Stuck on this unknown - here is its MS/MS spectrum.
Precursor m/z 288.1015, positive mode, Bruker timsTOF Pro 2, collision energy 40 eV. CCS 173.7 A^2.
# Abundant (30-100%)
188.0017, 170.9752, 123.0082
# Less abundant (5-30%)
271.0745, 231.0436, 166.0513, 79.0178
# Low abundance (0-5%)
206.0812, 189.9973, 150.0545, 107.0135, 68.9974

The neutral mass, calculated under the [M+H]+ assumption, is 288.1015 - 1.0073 = 287.0942 Da.
My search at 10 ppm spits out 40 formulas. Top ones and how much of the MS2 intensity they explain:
C11H17N3O4S +0.9 ppm, 99%
C9H19F2N3OS2 +1.6 ppm, 94%
C10H15FN5O2P -1.8 ppm, 92%
C8H15F2N3O6 +4.6 ppm, 93%
Given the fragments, C11H17N3O4S is the most plausible formula (+0.9 ppm; RDBE 5).
What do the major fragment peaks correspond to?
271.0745 C11H15N2O4S+, loss of ammonia (H3N)
231.0436 C8H11N2O4S+, loss of C3H7N
188.0017 C6H6NO4S+, loss of C5H12N2
170.9752 C6H3O4S+, loss of C5H15N3
79.0178 C5H3O+, loss of C6H15N3O3S
Match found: C11H17N3O4S / Cc1oc(C(=O)N2CCNC(C)C2)cc1S(N)(=O)=O
